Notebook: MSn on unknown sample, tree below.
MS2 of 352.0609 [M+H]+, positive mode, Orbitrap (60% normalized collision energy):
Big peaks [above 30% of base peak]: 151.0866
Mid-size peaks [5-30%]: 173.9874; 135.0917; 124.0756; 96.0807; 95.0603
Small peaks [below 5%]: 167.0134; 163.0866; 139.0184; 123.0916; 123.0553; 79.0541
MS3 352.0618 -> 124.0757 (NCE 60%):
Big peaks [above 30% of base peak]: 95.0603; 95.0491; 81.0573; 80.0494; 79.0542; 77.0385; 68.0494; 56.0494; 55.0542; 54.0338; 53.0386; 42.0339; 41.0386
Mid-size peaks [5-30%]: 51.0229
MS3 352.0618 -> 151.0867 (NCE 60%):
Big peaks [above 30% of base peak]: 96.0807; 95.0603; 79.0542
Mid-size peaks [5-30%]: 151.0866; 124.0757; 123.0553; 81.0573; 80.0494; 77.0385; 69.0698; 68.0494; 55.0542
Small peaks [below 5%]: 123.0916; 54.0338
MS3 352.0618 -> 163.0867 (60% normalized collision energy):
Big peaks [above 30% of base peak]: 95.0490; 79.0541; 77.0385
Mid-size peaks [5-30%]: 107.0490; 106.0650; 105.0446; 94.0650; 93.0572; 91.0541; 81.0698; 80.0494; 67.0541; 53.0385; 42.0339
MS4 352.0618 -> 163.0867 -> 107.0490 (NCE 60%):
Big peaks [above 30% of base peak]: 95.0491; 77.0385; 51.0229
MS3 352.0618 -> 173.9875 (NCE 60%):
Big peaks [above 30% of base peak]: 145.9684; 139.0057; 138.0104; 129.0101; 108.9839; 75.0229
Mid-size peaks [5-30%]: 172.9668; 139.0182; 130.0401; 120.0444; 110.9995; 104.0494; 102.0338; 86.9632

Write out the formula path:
C16H16Cl2N3O2+ -(C8H5Cl2NO)-> C8H11N2O+
C16H16Cl2N3O2+ -(C7H5Cl2NO)-> C9H11N2O+ -(C2H4N2)-> C7H7O+
C16H16Cl2N3O2+ -(C9H10N2O2)-> C7H6Cl2N+
Proposed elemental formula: C16H15Cl2N3O2. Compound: N-(3,4-dichlorophenyl)-2-(4-oxo-3,4,5,6,7,8-hexahydroquinazolin-3-yl)acetamide. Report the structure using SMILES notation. O=C(Cn1cnc2c(c1=O)CCCC2)Nc1ccc(Cl)c(Cl)c1.
